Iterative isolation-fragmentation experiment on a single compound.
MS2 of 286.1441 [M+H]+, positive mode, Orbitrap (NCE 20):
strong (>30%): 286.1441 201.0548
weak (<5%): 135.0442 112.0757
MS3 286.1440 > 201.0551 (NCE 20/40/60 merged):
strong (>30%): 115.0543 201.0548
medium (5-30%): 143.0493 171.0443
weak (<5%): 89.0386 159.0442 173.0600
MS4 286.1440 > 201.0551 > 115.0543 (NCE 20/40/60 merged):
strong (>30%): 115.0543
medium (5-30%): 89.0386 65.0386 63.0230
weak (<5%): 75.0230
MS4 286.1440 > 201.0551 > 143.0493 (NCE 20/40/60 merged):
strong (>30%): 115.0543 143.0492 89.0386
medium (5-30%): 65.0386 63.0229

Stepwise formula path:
C17H20NO3+ -(C5H11N)-> C12H9O3+ -(C3H2O3)-> C9H7+
C17H20NO3+ -(C5H11N)-> C12H9O3+ -(C2H2O2)-> C10H7O+
{"formula": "C17H19NO3", "np_class": "Alkaloids > Lysine alkaloids", "smiles": "O=C(C=CC=Cc1ccc2c(c1)OCO2)N1CCCCC1", "name": "piperine"}
